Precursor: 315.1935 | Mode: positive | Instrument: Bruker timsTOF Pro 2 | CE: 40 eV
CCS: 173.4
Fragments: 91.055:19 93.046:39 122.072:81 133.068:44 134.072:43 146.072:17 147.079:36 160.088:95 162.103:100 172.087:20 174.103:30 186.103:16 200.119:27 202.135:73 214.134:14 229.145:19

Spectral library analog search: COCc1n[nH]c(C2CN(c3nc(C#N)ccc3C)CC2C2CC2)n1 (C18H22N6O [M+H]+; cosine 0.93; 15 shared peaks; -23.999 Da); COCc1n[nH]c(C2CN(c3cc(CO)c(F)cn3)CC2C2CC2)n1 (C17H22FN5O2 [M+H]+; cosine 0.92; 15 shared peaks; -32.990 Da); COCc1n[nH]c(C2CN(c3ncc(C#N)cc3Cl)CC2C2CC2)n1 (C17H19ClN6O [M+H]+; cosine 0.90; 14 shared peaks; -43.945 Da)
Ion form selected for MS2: [M+H]+
Neutral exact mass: 314.1855
Chemical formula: C16H22N6O
Which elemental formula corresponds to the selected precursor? C16H23N6O+
Calc. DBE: 9
Which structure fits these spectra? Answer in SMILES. COCc1n[nH]c(C2CN(c3nccnc3C)CC2C2CC2)n1
